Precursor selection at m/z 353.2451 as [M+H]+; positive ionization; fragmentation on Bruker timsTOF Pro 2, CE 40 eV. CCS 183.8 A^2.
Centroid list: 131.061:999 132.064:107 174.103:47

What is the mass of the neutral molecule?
352.2375
Chemical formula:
C20H28N6
Proposed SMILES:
CN(Cc1ccc2cn[nH]c2c1)CC1CCCN(C)C1c1ccnn1C
